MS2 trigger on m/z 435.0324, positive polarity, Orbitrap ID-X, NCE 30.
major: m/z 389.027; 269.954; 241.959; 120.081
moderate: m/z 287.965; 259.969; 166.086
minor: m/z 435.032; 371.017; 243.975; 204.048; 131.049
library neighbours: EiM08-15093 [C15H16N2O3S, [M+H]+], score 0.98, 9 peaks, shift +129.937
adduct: [M+H]+
formula: C20H16Cl2N2O3S
fragments: 389.027 C19H15Cl2N2OS+; 269.954 C11H6Cl2NOS+; 241.959 C10H6Cl2NS+; 166.086 C9H12NO2+; 120.081 C8H10N+
neutral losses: CH2O2 (formic acid (or H2O + CO)) to 389.027
diagnostic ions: 120.081 = phenylalanine immonium
rdbe: 13
smiles: c1(CC(NC(=O)Cc2csc(-c3c(Cl)cccc3Cl)n2)C(=O)O)ccccc1
